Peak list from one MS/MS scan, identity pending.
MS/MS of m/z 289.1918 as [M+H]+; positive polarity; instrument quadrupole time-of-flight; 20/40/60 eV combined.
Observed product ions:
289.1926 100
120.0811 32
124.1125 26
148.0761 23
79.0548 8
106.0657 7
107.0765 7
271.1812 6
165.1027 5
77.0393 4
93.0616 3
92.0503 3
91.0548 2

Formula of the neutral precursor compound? C17H24N2O2
What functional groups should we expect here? amide, alcohol, pyridine, pyrrolidine
Report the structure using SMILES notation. Cc1cncc(CCC(=O)N2CCC(O)C23CCCC3)c1
